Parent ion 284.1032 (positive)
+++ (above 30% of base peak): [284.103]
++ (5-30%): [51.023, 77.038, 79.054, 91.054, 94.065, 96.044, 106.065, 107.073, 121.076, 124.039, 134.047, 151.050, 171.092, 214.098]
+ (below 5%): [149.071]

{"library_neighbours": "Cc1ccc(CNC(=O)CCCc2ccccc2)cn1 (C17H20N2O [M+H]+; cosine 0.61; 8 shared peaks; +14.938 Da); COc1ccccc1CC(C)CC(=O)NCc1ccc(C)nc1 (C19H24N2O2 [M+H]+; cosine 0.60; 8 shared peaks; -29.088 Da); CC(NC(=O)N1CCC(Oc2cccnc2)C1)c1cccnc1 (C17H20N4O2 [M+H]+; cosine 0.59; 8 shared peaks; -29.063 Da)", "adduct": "[M+H]+", "candidate_formulas": "C15H13N3O3 (+0.8 ppm), C13H15F2N3S (+1.6 ppm), C9H19Cl2N5O (-2.6 ppm); 14 CHNOPSFCl formulas within 5 ppm", "formula": "C15H13N3O3", "fragments": "91.054 C7H7+; 79.054 C6H7+; 77.038 C6H5+", "smiles": "Cc1ccc(-n2c(-c3ccc(O)cc3O)n[nH]c2=O)cc1", "instrument": "Orbitrap ID-X, MSn scans merged into one pseudo-MS2", "collision_energy": "stepped or merged NCE 20/40/45/60"}
